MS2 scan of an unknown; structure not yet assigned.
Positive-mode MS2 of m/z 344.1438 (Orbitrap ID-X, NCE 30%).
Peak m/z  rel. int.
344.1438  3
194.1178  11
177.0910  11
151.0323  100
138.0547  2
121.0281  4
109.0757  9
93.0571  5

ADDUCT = [M+H]+
NEUTRAL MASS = 343.1354
FORMULA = C18H21N3O2S
RDBE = 10
GROUPS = amide; benzene ring; pyridine
SMILES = c1(C(=O)NC(=S)NCc2cccnc2)ccc(OCC(C)C)cc1
